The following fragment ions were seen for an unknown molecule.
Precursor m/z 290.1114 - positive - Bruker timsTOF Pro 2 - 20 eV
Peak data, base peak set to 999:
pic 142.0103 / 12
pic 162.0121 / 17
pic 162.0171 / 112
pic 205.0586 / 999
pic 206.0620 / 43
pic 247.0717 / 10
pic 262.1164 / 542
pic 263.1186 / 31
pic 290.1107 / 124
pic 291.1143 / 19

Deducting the [M+H]+ adduct from the precursor gives 290.1114 - 1.0073 = 289.1041 Da.
formula_candidates=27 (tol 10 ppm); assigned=C12H14F3N3O2; error=+1.1 ppm; rdbe=6
Can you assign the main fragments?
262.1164 C11H15F3N3O+, loss of carbon monoxide (CO)
205.0586 C8H8F3N2O+, loss of C4H7NO
162.0171 C6H3F3NO+, loss of C6H12N2O
Pieces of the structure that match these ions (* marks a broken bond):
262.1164 *NCCN(C(=O)c1c[nH]c(C(F)(F)F)c1)C(*)(C)C
205.0586 *CCN(*)C(=O)c1c[nH]c(C(F)(F)F)c1
162.0171 *C(=O)c1c[nH]c(C(F)(F)F)c1
Answer: C12H14F3N3O2, CC1(C)C(=O)NCCN1C(=O)c1c[nH]c(C(F)(F)F)c1
